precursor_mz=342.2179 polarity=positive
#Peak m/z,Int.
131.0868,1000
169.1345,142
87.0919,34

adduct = [M+H]+
candidate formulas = C20H27N3O2 (+0.9 ppm), C15H30F3N3S (-1.8 ppm), C19H32ClNO2 (-4.5 ppm), C13H32FN5S2 (+6.8 ppm); 28 CHNOPSFCl formulas within 10 ppm
formula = C20H27N3O2
fragments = 169.1345 C9H17N2O+, 131.0868 C10H11+, 87.0919 C4H11N2+
smiles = O=C(NCc1ccc2c(c1)CCC2)N1CCN(C(=O)C2CCC2)CC1
instrument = Bruker timsTOF Pro 2
collision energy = 20 eV
ccs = 185.8
